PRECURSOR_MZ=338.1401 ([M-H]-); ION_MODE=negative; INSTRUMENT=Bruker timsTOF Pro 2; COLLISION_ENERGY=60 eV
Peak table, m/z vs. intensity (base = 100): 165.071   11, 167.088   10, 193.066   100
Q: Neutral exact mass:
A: 339.1471
Q: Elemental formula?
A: C20H21NO4
Q: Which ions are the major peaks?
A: 193.066 C14H9O-; 167.088 C13H11-; 165.071 C13H9-
Q: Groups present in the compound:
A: carboxylic acid, amide, benzene ring, morpholine
Q: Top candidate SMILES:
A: c1(CC(=O)N2CCOC(CC(=O)O)C2)ccc(-c2ccccc2)cc1
